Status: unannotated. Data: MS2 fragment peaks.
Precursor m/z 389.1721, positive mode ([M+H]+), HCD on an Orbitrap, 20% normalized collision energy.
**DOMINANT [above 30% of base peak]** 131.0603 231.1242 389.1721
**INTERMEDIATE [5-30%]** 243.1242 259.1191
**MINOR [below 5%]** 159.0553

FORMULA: C21H20N6O2
GROUPS: amide, benzene ring, pyridine, piperidine, pyrazole
SMILES: O=C(Cn1ncc2ccccc21)N1CCC(c2nc(-c3ccccn3)no2)CC1
